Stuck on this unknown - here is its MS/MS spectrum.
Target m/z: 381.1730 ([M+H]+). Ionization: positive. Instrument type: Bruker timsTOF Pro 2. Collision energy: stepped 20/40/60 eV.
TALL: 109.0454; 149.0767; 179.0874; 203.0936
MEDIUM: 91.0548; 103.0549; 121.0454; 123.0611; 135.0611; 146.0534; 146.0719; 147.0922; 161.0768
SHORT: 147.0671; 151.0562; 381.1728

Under [M+H]+, neutral M equals 381.1730 - 1.0073 = 380.1657 Da.
How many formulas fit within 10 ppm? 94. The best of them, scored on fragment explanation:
C18H22F2N4O3 -0.7 ppm, 100%
C12H23F2N8O2P +2.0 ppm, 72%
C21H21FN4O2 +2.3 ppm, 100%
C11H19F3N10O2 +3.3 ppm, 72%
C21H29FOS2 +3.5 ppm, 89%
NOTE: C21H21FN4O2 and C18H22F2N4O3 tie on coverage -> reporting C21H21FN4O2 (+2.3 ppm, RDBE 13)
Fragment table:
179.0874 C11H12FO+, loss of C10H10N4O
161.0768 C11H10F+, loss of C10H12N4O2
149.0767 C10H10F+, loss of C11H12N4O2
135.0611 C9H8F+, loss of C12H14N4O2
123.0611 C8H8F+, loss of C13H14N4O2
121.0454 C8H6F+, loss of C13H16N4O2
109.0454 C7H6F+, loss of C14H16N4O2; fluorobenzyl
Fragment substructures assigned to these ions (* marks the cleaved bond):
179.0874 *C1(c2ccc(F)cc2)CCOCC1
Annotation: O=C(Cn1cc(-c2ccccc2)nn1)NC1(c2ccc(F)cc2)CCOCC1, C21H21FN4O2
